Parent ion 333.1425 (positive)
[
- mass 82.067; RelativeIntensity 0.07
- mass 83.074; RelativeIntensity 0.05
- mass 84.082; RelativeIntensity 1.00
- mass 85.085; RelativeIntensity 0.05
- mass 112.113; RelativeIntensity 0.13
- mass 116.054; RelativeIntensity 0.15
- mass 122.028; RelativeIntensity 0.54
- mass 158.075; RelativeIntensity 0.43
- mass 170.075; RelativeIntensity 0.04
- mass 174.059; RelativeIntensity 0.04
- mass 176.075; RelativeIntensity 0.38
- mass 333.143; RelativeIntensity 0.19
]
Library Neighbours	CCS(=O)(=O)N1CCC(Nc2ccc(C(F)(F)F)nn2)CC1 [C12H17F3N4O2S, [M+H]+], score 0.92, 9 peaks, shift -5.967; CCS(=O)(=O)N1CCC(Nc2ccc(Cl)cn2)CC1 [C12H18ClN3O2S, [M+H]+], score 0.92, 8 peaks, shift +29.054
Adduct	[M+H]+
Neutral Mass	332.1341
Candidate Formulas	C11H18F2N8S (+2.7 ppm), C13H24N4O2S2 (+3.5 ppm), C11H26FN2O4PS (+5.2 ppm), C12H20N4O7 (+6.1 ppm); 60 CHNOPSFCl formulas within 10 ppm
Formula	C13H24N4O2S2
Groups	sulfonamide, piperidine
Smiles	CCS(=O)(=O)N1CCC(Nc2nc(C(C)(C)C)ns2)CC1
Name	N-(3-tert-butyl-1,2,4-thiadiazol-5-yl)-1-(ethanesulfonyl)piperidin-4-amine
Instrument	Bruker timsTOF Pro 2
Collision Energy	40 eV
Ccs	174.3
